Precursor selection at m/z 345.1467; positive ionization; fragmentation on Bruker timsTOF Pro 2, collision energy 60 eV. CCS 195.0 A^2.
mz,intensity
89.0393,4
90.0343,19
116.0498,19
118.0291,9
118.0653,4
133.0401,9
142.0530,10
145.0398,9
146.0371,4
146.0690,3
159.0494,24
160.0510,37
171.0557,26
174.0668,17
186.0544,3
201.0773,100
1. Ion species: [M+H]+
2. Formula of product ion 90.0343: C6H4N+
3. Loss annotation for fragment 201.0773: C9H8N2
4. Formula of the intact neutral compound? C19H16N6O
5. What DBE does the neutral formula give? 15
6. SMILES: Cn1cnnc1-c1ccc(NC(=O)c2ccn(-c3ccccc3)n2)cc1
